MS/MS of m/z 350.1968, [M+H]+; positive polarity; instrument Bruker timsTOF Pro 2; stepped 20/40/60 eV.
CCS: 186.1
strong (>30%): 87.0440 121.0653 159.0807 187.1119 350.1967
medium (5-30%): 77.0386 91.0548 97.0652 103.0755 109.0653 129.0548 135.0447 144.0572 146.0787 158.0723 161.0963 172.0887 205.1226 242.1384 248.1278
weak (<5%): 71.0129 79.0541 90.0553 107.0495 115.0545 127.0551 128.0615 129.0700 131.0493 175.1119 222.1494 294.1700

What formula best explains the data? C19H27NO5. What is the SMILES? COc1ccc(C2(CNC(=O)CC3OCCCO3)CCOCC2)cc1. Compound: 2-(1,3-dioxan-2-yl)-N-{[4-(4-methoxyphenyl)oxan-4-yl]methyl}acetamide.
